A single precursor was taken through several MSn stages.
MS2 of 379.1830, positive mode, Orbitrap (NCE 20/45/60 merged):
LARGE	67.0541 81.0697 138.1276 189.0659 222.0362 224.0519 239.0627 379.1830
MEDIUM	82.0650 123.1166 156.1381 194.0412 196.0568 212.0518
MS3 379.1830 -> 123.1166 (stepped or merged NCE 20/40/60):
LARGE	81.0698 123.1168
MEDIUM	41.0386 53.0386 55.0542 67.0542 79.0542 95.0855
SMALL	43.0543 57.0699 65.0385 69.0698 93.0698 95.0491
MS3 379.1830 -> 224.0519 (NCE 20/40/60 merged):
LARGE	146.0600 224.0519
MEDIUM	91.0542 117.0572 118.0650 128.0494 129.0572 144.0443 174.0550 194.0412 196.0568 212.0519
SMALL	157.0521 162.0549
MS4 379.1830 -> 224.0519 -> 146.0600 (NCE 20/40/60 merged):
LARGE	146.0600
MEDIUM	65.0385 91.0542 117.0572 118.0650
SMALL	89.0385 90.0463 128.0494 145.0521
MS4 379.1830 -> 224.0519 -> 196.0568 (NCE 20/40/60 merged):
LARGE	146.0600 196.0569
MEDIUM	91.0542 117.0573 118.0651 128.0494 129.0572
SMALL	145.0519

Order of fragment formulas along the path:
C20H25F2N2O3+ -(C11H10F2N2O3)-> C9H15+
C20H25F2N2O3+ -(C9H17NO)-> C11H8F2NO2+ -(C2F2O)-> C9H8NO+
C20H25F2N2O3+ -(C9H17NO)-> C11H8F2NO2+ -(CO)-> C10H8F2NO+
{"adduct": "[M+H]+", "formula": "C20H24F2N2O3", "smiles": "CC(C)(O)C1CCC(NC(=O)c2cnc3cc(OC(F)F)ccc3c2)CC1", "name": "HPGDS inhibitor 2"}
